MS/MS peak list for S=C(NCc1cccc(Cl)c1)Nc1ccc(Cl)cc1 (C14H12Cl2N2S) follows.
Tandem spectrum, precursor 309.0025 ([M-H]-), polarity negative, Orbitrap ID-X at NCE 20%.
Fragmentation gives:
{"mz": [126.011, 135.995, 181.983, 275.014, 309.002], "intensity": [0.475, 0.026, 1.000, 0.130, 0.160]}
